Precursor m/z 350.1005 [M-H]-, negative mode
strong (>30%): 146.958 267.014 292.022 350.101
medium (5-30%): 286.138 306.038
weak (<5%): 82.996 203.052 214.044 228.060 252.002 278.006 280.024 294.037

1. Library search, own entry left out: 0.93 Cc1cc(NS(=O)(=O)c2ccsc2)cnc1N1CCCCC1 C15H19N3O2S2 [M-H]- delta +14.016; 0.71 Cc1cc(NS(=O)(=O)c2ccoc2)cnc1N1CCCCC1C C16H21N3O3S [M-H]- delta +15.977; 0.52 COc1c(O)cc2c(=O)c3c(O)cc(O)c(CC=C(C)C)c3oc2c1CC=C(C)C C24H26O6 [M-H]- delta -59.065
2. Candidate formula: C16H21N3O2S2
3. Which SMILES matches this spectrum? c1cscc1S(=O)(=O)Nc1cnc(N2CCCCC2C)c(C)c1
4. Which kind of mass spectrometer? Bruker timsTOF Pro 2
5. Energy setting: 40 eV
6. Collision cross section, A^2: 185.6
